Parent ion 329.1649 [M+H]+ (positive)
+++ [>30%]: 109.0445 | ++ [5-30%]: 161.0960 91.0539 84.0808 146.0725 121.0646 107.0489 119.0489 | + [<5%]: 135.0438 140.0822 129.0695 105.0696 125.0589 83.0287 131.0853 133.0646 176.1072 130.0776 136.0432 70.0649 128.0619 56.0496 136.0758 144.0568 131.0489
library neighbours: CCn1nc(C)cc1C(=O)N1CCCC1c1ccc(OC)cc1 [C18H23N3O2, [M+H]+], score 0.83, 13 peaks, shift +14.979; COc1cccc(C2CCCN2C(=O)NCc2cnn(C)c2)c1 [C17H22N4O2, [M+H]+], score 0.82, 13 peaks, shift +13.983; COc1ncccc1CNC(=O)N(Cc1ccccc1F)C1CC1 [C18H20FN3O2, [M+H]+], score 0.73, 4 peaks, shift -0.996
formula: C19H21FN2O2
precursor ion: C19H22FN2O2+
diagnostic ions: 109.0445 = fluorobenzyl; 91.0539 = benzyl/tropylium
smiles: c1cc(C2CCN(C(=O)NCc3ccc(F)cc3)C2)ccc1OC
instrument: Orbitrap ID-X
collision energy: NCE 60
